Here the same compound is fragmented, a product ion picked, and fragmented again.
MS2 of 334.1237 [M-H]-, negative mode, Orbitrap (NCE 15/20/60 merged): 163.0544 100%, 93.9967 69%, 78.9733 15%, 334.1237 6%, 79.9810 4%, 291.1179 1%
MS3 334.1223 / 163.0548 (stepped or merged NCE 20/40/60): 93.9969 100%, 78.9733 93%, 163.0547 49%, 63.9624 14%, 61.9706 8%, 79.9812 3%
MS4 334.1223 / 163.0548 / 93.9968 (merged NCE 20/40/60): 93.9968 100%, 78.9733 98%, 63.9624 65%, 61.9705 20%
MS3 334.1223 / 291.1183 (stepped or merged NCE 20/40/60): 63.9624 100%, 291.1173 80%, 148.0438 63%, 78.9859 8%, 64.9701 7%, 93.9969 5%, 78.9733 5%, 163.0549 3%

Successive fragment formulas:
C16H20N3O3S-, minus C11H9NO gives C5H11N2O2S-, minus C4H7N gives CH4NO2S-
C16H20N3O3S-, minus CHNO gives C15H19N2O2S-
Which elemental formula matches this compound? C16H21N3O3S
Deduced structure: NS(=O)(=O)CC1CCCN1C(=O)NC1C2Cc3ccccc3C21
